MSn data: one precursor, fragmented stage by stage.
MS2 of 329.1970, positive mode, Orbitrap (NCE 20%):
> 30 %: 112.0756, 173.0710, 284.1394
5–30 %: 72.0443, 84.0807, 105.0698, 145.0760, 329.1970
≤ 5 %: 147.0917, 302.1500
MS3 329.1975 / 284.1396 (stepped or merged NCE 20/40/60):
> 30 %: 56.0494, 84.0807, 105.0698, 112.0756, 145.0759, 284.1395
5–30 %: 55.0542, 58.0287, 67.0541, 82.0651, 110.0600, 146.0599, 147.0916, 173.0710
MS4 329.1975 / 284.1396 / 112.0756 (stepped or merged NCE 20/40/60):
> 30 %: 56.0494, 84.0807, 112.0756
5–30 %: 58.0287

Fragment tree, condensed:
C18H25N4O2+, minus C2H7N gives C16H18N3O2+, minus C10H8N2O gives C6H10NO+
{"adduct": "[M+H]+", "formula": "C18H24N4O2", "smiles": "Cc1ccccc1Cc1noc(C2CCN(C(=O)N(C)C)CC2)n1"}
